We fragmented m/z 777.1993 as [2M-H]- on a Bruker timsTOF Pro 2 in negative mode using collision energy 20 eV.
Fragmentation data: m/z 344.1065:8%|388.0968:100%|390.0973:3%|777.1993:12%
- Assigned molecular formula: C18H19N3O5S
